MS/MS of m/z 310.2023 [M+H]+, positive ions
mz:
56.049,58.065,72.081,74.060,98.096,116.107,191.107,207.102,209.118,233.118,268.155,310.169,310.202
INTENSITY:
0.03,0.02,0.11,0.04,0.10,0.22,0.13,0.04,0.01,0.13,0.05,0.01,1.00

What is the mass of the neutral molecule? 309.1940. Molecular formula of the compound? C17H27NO4. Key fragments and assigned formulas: 233.118 C14H17O3+, 191.107 C12H15O2+, 116.107 C6H14NO+, 98.096 C6H12N+, 72.081 C4H10N+. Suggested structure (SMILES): N(CC(O)COc1cc(C)c(OC(C)=O)c(C)c1C)C(C)C. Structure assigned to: Metipranolol. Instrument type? Orbitrap ID-X. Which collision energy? 20% (normalized).
